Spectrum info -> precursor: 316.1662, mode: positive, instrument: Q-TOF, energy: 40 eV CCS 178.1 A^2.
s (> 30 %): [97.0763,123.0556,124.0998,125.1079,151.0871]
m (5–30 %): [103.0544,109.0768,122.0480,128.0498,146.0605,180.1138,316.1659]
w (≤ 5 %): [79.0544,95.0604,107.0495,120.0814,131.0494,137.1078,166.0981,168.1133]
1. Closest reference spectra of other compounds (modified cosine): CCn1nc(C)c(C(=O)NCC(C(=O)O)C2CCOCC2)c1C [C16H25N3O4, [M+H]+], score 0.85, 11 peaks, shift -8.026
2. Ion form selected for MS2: [M+H]+
3. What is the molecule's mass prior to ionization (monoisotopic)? 315.1583
4. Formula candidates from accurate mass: C12H24F3N3OS (-0.9 ppm), C17H21N3O3 (+2.0 ppm), C12H22ClN7O (+4.7 ppm), C11H26ClN3O5 (+9.0 ppm); 34 CHNOPSFCl formulas within 10 ppm
5. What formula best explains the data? C17H21N3O3
6. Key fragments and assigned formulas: 151.0871 C8H11N2O+; 125.1079 C7H13N2+; 123.0556 C6H7N2O+
7. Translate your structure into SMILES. CCn1nc(C)c(C(=O)NCC(C(=O)O)c2ccccc2)c1C
